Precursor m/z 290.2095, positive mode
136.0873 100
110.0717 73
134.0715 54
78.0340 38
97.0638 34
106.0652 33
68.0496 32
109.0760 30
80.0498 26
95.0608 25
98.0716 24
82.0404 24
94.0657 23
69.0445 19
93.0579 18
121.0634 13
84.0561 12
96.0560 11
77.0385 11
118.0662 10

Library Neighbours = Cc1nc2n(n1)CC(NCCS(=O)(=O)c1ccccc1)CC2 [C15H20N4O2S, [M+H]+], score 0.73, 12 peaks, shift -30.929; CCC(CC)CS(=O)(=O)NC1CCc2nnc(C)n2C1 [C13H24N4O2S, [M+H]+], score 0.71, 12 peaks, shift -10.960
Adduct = [M+H]+
Formula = C14H23N7
Rdbe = 7
Smiles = n1c(C)nn2c1CCC(NCc1cn(C(C)(C)C)nn1)C2
Name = N-[(1-tert-butyl-1H-1,2,3-triazol-4-yl)methyl]-2-methyl-5H,6H,7H,8H-[1,2,4]triazolo[1,5-a]pyridin-6-amine
Instrument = Bruker timsTOF Pro 2
Collision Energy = 60 eV
Ccs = 170.1
